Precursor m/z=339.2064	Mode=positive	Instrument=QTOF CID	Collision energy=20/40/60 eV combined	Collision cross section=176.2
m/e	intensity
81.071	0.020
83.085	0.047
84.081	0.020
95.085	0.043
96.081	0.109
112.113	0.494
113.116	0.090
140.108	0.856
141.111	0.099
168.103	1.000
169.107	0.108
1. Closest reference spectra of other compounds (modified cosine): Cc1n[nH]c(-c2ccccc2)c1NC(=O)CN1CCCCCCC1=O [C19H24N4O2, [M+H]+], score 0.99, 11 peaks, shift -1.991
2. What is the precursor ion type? [M+H]+
3. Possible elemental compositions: C21H26N2O2 (-0.9 ppm), C13H30N4O4S (+1.0 ppm), C17H32ClFO3 (-9.7 ppm); 28 CHNOPSFCl formulas within 10 ppm
4. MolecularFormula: C21H26N2O2
5. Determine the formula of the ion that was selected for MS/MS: C21H27N2O2+
6. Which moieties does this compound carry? amide; lactam; benzene ring
7. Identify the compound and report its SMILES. O=C(CN1CCCCCCC1=O)NCCc1ccc2ccccc2c1
8. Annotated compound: N-[2-(naphthalen-2-yl)ethyl]-2-(2-oxoazocan-1-yl)acetamide
